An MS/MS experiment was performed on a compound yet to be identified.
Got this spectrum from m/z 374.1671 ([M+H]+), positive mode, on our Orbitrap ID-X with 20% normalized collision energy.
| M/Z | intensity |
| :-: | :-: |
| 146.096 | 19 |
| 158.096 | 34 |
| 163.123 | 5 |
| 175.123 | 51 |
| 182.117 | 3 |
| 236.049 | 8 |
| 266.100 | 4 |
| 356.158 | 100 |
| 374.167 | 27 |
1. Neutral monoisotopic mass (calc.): 373.1613
2. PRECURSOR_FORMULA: C17H23F3N3O3+
3. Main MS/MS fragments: 356.158 C17H21F3N3O2+; 175.123 C11H15N2+; 163.123 C10H15N2+; 158.096 C11H12N+; 146.096 C10H12N+
4. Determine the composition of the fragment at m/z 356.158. C17H21F3N3O2+
5. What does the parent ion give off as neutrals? H2O (water) to 356.158
6. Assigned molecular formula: C17H22F3N3O3
7. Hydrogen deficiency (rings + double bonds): 7
8. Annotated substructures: amide; alcohol; pyridine; piperidine; trifluoromethyl
9. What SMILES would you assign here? CC(C)(NC(=O)C(F)(F)F)C(=O)N1CCC(O)(Cc2ccccn2)CC1
